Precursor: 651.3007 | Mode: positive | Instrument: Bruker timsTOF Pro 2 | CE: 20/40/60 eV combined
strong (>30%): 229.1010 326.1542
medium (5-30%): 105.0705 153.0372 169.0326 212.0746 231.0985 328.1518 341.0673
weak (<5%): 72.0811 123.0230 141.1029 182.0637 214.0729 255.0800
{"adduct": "[2M+H]+", "neutral_mass": "325.1460", "formula": "C15H23N3O3S", "groups": "sulfonamide, urea, benzene ring", "smiles": "Cc1ccc(C)c(S(=O)(=O)NCCNC(=O)NCC2CC2)c1"}
